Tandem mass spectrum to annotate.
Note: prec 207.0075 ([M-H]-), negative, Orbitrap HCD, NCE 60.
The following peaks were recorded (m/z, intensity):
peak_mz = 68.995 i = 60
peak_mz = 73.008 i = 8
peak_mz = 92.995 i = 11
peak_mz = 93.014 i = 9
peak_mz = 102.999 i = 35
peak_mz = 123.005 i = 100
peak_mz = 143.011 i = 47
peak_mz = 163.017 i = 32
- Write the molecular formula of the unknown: C8H4F4O2
- What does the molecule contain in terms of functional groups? carboxylic acid, benzene ring, trifluoromethyl, aryl fluoride
- Can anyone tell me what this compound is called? 4-Fluoro-2-(trifluoromethyl)benzoic acid
- Annotated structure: O=C(O)c1ccc(F)cc1C(F)(F)F
